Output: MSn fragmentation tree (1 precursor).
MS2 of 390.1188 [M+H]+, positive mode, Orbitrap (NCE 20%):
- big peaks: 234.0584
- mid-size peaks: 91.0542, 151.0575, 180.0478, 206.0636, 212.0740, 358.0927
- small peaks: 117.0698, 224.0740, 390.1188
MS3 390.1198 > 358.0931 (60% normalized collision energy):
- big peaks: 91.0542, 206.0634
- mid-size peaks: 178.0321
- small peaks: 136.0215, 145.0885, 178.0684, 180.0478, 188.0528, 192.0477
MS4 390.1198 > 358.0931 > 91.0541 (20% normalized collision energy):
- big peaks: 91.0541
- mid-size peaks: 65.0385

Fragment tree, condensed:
C20H24NO3S2+ -(CH4O)-> C19H20NO2S2+ -(C12H13NO2S2)-> C7H7+
1. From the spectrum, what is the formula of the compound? C20H23NO3S2
2. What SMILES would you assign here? COC(=O)c1c(NC(=O)C(C)SCc2ccccc2)sc2c1CCCC2
